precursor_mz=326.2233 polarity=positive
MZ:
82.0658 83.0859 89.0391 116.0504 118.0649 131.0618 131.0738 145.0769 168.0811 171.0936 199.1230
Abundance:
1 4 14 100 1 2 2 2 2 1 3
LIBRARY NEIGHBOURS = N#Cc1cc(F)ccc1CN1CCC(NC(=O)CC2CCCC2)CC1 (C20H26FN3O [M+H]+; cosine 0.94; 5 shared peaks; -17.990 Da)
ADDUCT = [M+H]+
NEUTRAL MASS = 325.2154
FORMULA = C20H27N3O
GROUPS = amide, tertiary amine, nitrile, benzene ring, piperidine
SMILES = N#Cc1ccccc1CN1CCC(NC(=O)CC2CCCC2)CC1
NAME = N-{1-[(2-cyanophenyl)methyl]piperidin-4-yl}-2-cyclopentylacetamide
INSTRUMENT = Bruker timsTOF Pro 2
COLLISION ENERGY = 60 eV
CCS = 181.4
